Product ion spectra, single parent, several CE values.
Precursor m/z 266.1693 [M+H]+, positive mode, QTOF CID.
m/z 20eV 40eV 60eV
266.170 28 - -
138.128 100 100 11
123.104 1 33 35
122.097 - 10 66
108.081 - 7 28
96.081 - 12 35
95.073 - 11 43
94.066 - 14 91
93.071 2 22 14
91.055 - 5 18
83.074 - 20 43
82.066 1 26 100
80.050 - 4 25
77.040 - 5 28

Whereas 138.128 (C9H16N+) is the most intense fragment under gentle conditions, 82.066 (C5H8N+) prevails under harsh ones.
formula: C14H23N3S
smiles: Cc1csc(CNC2C3CCCNC3C2(C)C)n1
